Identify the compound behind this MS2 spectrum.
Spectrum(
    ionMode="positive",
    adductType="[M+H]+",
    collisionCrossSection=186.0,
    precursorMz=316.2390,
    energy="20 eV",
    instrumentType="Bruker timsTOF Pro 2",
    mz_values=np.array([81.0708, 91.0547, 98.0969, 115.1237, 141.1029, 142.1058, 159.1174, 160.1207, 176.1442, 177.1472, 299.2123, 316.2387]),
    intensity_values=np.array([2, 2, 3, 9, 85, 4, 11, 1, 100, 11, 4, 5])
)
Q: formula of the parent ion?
C19H30N3O+
Assign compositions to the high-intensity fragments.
176.1442 C12H18N+, 159.1174 C12H15+, 141.1029 C7H13N2O+
State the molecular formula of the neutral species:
C19H29N3O
How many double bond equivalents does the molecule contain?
7
Please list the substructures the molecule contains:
primary amine, urea, benzene ring
Translate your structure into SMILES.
C1(NC(=O)NC2CCCC(c3ccccc3)C2)CCCC(N)C1
